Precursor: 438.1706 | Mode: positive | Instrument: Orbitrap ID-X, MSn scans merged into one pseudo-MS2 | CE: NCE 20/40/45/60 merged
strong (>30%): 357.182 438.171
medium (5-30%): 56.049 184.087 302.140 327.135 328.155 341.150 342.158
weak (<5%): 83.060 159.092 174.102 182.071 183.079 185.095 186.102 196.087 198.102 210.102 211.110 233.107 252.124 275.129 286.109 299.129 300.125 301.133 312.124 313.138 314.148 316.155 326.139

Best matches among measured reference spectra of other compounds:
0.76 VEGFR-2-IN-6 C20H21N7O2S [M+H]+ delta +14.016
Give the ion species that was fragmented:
[M+H]+
Possible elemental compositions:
C12H27Cl2F2N9O2 (+0.1 ppm), C21H23N7O2S (-0.2 ppm), C21H20F5N5 (-1.3 ppm), C21H25F6NS (+4.9 ppm); 94 CHNOPSFCl formulas within 5 ppm
Anyone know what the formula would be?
C21H23N7O2S
Formula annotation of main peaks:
357.182 C21H21N6+; 342.158 C20H18N6+; 341.150 C20H17N6+; 328.155 C20H18N5+; 184.087 C11H10N3+
How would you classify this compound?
Amines
Molecule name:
Pazopanib
Write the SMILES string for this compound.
Cc1ccc(Nc2nccc(N(C)c3ccc4c(C)n(C)nc4c3)n2)cc1S(N)(=O)=O
